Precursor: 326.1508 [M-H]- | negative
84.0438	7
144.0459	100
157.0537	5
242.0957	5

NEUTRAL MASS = 327.1583
FORMULA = C18H21N3O3
PRECURSOR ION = C18H20N3O3-
FRAGMENTS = 157.0537 C10H7NO-, 144.0459 C9H6NO-, 84.0438 C4H6NO-
SMILES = COc1ccc2[nH]cc(CC(=O)N3CCN(C(=O)C4CC4)C3)c2c1
INSTRUMENT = Bruker timsTOF Pro 2
COLLISION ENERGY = 60 eV
CCS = 188.2
